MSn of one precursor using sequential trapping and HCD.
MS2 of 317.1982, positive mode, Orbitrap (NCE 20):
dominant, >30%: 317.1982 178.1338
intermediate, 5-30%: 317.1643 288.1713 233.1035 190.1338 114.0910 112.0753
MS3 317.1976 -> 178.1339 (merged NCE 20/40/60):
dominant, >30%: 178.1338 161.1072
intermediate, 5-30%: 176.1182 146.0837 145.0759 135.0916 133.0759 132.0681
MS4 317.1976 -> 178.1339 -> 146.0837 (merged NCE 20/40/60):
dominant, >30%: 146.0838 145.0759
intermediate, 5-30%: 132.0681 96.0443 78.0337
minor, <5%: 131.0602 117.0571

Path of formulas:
C17H25N4O2+ -(C7H9NO2)-> C10H16N3+ -(CH6N)-> C9H10N2+
Question: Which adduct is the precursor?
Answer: [M+H]+
Question: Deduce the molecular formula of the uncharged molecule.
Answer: C17H24N4O2
Question: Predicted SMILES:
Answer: Cc1ccnc(C2CCN(C(=O)C3(C)CCC(=O)NC3)CC2)n1
Question: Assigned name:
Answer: 5-methyl-5-[4-(4-methylpyrimidin-2-yl)piperidine-1-carbonyl]piperidin-2-one
